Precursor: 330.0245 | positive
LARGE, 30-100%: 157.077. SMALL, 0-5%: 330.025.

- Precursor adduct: [M+H]+
- Monoisotopic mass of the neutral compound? 329.0164
- Formula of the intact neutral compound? C15H12BrN3O
- What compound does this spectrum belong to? 5-bromo-1-[(1-phenyl-1H-pyrazol-3-yl)methyl]-1,2-dihydropyridin-2-one
- Annotation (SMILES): O=c1ccc(Br)cn1Cc1ccn(-c2ccccc2)n1
- Instrument: Bruker timsTOF Pro 2
- CE: 20 eV
- CCS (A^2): 167.2
